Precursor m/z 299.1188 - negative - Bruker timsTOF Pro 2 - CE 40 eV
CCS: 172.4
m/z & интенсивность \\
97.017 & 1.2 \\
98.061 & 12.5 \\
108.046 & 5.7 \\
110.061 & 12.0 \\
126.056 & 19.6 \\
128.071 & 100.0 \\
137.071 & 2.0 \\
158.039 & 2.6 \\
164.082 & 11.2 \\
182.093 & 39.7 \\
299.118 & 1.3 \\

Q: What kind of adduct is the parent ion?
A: [M-H]-
Q: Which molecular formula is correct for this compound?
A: C12H20N4O3S
Q: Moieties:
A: amide; methoxy
Q: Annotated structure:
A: COC(C)c1nsc(NCC2(C(N)=O)CCOCC2)n1
